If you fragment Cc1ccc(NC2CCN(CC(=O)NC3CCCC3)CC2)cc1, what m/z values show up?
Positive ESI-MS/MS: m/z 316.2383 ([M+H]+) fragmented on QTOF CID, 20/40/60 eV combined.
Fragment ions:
# mass/charge, Relative intensity %, Annotation
316.240, 62, C19H30N3O+
209.165, 100, C12H21N2O+
203.155, 6, C13H19N2+
160.113, 16, C11H14N+
155.119, 8, C8H15N2O+
145.089, 3, C10H11N+
144.082, 2, C10H10N+
124.077, 9, C7H10NO+
98.097, 30, C6H12N+
96.082, 89, C6H10N+
87.056, 2, C3H7N2O+
84.081, 5, C5H10N+
69.071, 2, C5H9+
CCS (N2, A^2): 187.1
